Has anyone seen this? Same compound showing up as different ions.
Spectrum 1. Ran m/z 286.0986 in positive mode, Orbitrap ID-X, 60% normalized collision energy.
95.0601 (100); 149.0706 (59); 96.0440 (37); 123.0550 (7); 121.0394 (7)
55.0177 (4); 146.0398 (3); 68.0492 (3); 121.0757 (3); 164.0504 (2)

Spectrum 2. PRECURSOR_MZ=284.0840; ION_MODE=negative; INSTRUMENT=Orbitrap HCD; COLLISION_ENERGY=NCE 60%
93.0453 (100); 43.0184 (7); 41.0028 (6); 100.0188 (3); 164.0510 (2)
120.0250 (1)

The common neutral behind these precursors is 285.0913 from 286.0986 as [M+H]+, 285.0913 from 284.0840 as [M-H]-.
Q: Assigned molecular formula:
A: C15H12FN3O2
Q: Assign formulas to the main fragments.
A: from the [M+H]+ precursor, 149.0706 C8H9N2O+; 123.0550 C6H7N2O+; 121.0394 C6H5N2O+; 95.0601 C5H7N2+; 55.0177 C3H3O+
Q: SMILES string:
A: c1cc(F)ccc1C1=NOC(C(=O)Nc2cccnc2)C1
